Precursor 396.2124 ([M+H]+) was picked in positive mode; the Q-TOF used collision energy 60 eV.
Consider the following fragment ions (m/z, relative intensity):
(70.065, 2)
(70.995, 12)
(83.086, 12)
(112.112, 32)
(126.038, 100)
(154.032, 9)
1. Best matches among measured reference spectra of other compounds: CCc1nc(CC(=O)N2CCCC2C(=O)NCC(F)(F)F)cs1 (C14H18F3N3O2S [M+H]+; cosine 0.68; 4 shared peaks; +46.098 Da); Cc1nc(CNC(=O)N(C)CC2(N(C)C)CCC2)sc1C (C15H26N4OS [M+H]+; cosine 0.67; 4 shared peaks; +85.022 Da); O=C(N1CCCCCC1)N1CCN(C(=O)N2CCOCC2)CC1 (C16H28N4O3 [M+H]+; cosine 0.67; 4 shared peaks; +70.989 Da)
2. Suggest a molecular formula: C20H30FN3O2S
3. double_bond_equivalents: 7
4. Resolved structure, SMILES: CCc1nc(CC(=O)N2CCC(NC(=O)C3(CF)CCC3)C(C)(C)C2)cs1
